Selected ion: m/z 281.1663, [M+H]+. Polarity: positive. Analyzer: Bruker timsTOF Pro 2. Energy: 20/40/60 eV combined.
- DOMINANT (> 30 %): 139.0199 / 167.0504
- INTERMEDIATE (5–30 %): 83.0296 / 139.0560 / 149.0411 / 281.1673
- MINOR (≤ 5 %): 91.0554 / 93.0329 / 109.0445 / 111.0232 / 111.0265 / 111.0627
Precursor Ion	C15H22FN2O2+
Fragments	167.0504 C9H8FO2+; 139.0560 C8H8FO+; 139.0199 C7H4FO2+
Formula	C15H21FN2O2
Smiles	C1CN(C(=O)c2cccc(F)c2OCC)CCC1NC
